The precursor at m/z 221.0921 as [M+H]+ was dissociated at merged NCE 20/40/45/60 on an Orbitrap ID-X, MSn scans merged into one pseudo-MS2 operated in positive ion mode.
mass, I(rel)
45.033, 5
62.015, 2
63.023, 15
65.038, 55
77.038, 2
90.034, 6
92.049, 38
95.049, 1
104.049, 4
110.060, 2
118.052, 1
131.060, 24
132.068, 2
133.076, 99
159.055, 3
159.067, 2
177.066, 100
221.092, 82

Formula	C11H12N2O3
Smiles	Cc1nc2cc(C(=O)O)ccc2n1CCO
